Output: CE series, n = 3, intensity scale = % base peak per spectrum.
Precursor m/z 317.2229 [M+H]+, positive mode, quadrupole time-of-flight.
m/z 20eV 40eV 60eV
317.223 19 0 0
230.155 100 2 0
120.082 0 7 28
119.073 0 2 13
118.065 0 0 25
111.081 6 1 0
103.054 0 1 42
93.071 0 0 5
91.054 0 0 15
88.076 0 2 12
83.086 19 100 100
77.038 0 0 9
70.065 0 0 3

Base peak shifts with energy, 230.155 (C15H20NO+) first, then 83.086 (C6H11+) at the top of the ramp.
Q: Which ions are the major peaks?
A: 230.155 C15H20NO+, 120.082 C8H10N+, 119.073 C8H9N+, 118.065 C8H8N+, 103.054 C8H7+, 91.054 C7H7+, 88.076 C4H10NO+, 83.086 C6H11+
Q: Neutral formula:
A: C19H28N2O2
Q: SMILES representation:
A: CCC1(C(=O)NCC(c2ccccc2)N2CCOCC2)CCC1
